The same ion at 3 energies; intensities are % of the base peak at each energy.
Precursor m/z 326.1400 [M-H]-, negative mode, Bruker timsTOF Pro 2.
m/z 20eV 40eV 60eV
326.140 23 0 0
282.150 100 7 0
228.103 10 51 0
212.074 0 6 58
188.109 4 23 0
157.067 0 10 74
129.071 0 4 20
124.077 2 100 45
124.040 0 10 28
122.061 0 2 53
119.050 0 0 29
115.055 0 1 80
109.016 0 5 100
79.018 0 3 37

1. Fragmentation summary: 282.150 C18H20NO2-, 188.109 C12H14NO-, 157.067 C11H9O-, 129.071 C10H9-, 124.077 C7H10NO-, 124.040 C6H6NO2-, 122.061 C7H8NO-, 115.055 C9H7-
2. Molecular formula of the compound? C19H21NO4
3. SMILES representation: Cc1ccccc1C1CC1C(=O)N(C)Cc1cc(C(=O)O)c(C)o1
